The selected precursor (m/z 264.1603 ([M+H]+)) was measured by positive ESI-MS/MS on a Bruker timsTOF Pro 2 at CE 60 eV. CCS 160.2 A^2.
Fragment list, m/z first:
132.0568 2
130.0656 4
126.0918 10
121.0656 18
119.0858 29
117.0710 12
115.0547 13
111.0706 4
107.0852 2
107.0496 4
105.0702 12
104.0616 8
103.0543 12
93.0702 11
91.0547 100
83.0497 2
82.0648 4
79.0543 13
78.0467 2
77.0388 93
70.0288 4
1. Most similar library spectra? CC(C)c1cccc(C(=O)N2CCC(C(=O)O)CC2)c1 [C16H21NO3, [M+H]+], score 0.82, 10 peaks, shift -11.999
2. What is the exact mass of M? 263.1521
3. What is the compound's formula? C15H21NO3
4. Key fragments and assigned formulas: 121.0656 C8H9O+, 119.0858 C9H11+, 117.0710 C9H9+, 115.0547 C9H7+, 105.0702 C8H9+, 91.0547 C7H7+, 79.0543 C6H7+, 77.0388 C6H5+
5. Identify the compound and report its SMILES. Cc1ccc2c(c1)CN(C(=O)C(O)C(C)C)CCO2
